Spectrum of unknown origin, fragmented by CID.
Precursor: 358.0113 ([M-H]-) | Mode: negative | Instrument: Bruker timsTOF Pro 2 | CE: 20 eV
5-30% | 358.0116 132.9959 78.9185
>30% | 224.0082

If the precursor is [M-H]-, then M = 358.0113 + 1.0073 = 359.0186 Da.
Elemental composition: C14H18BrNO3S, -1.4 ppm, RDBE 6.
Observed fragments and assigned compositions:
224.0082 C10H11BrN-, loss of C4H6O3S
132.9959 C4H5O3S-, loss of C10H12BrN
78.9185 Br-, loss of C14H17NO3S; bromide
Fragment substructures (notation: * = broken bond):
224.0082 *N1CCCc2ccc(Br)c(C)c21
132.9959 *C(=O)C(C)S(C)(=O)=O
Result: 1-(7-bromo-8-methyl-1,2,3,4-tetrahydroquinolin-1-yl)-2-methanesulfonylpropan-1-one | C14H18BrNO3S | Cc1c(Br)ccc2c1N(C(=O)C(C)S(C)(=O)=O)CCC2
